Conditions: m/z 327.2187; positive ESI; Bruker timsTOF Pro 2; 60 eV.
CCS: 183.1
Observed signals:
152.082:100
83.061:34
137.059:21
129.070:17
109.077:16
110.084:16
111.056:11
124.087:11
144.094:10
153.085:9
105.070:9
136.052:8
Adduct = [M+H]+
Formula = C19H26N4O
Name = 2-(2,5-dimethylphenyl)-N-(1,3,5-trimethyl-1H-pyrazol-4-yl)pyrrolidine-1-carboxamide
Smiles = O=C(Nc1c(C)nn(C)c1C)N1CCCC1c1cc(C)ccc1C
